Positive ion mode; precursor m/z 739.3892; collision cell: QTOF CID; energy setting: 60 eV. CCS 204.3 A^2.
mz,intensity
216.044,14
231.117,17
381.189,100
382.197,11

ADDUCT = [2M+Na]+
NEUTRAL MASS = 358.2005
FORMULA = C19H26N4O3
FRAGMENTS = 381.189 C19H26N4NaO3+
GROUPS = amide, lactam, aniline nitrogen, benzene ring, piperidine
SMILES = NC(=O)C1CCCN(c2ccc(C(=O)NC3CCCCNC3=O)cc2)C1
